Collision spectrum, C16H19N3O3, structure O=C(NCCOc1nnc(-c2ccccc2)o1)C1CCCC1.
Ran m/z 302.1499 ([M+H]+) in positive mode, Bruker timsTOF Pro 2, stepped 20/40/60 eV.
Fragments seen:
69.070 67 C5H9+
77.039 7 C6H5+
97.065 27 C6H9O+
104.050 4 C7H6N+
105.034 31
145.077 3 C9H9N2+
162.103 15 C9H12N3+
188.082 3 C10H10N3O+
189.066 6 C10H9N2O2+
206.093 100 C10H12N3O2+
284.140 4 C16H18N3O2+
302.150 13 C16H20N3O3+
Collision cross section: 175.8
